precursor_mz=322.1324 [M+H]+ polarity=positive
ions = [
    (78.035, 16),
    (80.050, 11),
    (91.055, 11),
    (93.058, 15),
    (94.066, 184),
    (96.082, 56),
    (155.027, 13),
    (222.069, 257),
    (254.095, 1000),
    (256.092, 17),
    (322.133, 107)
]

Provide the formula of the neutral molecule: C16H20ClN3O2
Identify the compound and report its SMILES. COC1CC(c2ncc[nH]2)N(CCOc2ccccc2Cl)C1
Instrument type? Bruker timsTOF Pro 2
CE: stepped 20/40/60 eV
CCS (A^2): 171.3
